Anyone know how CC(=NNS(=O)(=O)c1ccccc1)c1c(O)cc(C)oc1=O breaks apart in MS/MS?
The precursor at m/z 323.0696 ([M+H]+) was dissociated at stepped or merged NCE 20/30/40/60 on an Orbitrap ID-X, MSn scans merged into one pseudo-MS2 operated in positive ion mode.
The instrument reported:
HIGH (over 30%): m/z 239.0484, 166.0498, 182.0686, 323.0695, 143.0450, 77.0385, 95.0490, 165.0658
MID (5 to 30%): m/z 141.0004, 85.0282, 51.0229, 125.0344, 165.0420, 181.0608, 43.0178, 140.0580, 105.0446, 153.0545, 69.0333, 58.0287
